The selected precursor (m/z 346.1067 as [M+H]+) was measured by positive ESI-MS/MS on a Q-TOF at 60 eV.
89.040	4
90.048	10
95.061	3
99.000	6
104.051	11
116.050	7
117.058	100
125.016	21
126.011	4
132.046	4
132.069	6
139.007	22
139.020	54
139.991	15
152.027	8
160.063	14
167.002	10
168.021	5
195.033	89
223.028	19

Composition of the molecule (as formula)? C16H16ClN5O2. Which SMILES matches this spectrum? O=C1NCCN1c1ccc(Cl)c(C(=O)N2CCCc3n[nH]cc32)c1. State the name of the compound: 1-(4-chloro-3-{2H,4H,5H,6H,7H-pyrazolo[4,3-b]pyridine-4-carbonyl}phenyl)imidazolidin-2-one.
